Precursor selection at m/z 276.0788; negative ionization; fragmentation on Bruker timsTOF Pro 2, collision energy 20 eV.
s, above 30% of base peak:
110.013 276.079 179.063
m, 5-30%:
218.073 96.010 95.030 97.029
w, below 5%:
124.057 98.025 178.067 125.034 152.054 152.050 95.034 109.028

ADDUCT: [M-H]-
NEUTRAL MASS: 277.0863
PRECURSOR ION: C13H11FN3O3-
FRAGMENTS: 110.013 C4H2N2O2-, 96.010 C4H2NO2-, 95.030 C6H4F-
FORMULA: C13H12FN3O3
RDBE: 9
GROUPS: amide, benzene ring, aryl fluoride
SMILES: O=C(Cn1[nH]c(=O)ccc1=O)NCc1cccc(F)c1
